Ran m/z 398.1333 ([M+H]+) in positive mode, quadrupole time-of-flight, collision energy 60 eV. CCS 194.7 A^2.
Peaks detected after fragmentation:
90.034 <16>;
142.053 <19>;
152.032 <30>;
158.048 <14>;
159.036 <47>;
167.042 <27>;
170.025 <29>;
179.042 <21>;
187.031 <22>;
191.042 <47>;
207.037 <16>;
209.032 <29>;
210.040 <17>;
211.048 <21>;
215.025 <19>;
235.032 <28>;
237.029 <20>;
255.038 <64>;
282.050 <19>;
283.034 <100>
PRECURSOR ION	C18H19F3N3O4+
FRAGMENTS	283.034 C12H6F3N2O3+; 255.038 C11H6F3N2O2+; 235.032 C11H5F2N2O2+; 211.048 C10H6F3N2+; 209.032 C10H4F3N2+
FORMULA	C18H18F3N3O4
SMILES	COCC(NC(=O)c1ccc(-n2ncc(C(=O)O)c2C(F)(F)F)cc1)C1CC1
